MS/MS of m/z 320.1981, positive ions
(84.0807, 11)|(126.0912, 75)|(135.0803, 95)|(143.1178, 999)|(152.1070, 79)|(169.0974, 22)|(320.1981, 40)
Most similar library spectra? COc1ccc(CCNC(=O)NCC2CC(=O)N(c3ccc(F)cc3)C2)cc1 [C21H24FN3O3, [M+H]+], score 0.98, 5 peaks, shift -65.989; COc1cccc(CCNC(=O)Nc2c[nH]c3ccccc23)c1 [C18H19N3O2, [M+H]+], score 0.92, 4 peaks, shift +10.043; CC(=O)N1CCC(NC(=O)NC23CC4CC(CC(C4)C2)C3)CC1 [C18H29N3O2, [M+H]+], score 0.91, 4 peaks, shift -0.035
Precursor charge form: [M+H]+
Candidate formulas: C15H30NO4P (-1.3 ppm), C17H25N3O3 (+3.9 ppm), C15H22FN7 (-3.9 ppm), C17H25F4N (-4.7 ppm); 8 CHNOPSFCl formulas within 5 ppm
Formula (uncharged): C17H25N3O3
Parent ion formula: C17H26N3O3+
Peak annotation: 152.1070 C9H14NO+; 143.1178 C7H15N2O+; 135.0803 C9H11O+
Propose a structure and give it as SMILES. CC(=O)N1CCC(NC(=O)NC(C)Cc2ccc(O)cc2)CC1
Instrument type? Orbitrap ID-X
Collision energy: 15% (normalized)
